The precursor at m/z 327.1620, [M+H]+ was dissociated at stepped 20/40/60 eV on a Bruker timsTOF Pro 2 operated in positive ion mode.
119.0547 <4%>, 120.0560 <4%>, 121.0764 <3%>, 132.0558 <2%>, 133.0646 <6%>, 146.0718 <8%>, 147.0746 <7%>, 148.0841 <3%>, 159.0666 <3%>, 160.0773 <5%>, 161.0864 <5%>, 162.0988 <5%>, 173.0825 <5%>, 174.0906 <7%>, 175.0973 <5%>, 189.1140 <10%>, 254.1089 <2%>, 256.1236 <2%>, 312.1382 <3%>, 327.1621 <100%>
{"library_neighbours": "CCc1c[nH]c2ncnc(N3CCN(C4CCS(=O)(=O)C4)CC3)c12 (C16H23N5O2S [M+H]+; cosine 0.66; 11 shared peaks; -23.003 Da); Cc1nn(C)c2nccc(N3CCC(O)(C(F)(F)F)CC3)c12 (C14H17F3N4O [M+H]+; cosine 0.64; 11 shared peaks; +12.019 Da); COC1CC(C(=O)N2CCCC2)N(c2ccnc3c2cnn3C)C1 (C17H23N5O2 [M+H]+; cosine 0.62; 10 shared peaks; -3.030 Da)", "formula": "C18H19FN4O", "fragments": "189.1140 C10H13N4+, 146.0718 C8H8N3+, 133.0646 C9H9O+", "groups": "benzene ring, morpholine, pyrimidine, aryl fluoride", "smiles": "CCc1c[nH]c2ncnc(N3CCOC(c4ccccc4F)C3)c12"}
